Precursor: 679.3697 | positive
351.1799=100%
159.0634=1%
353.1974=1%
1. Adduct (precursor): [2M+Na]+
2. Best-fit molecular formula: C18H24N4O2
3. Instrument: Bruker timsTOF Pro 2
4. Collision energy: stepped 20/40/60 eV
5. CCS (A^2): 268.7
